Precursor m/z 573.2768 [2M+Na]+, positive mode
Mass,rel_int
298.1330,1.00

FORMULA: C15H18FN3O
PRECURSOR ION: C30H36F2N6NaO2+
FRAGMENTS: 298.1330 C15H18FN3NaO+
RDBE: 8
INSTRUMENT: Bruker timsTOF Pro 2
COLLISION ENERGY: 20/40/60 eV combined
CCS: 229.2
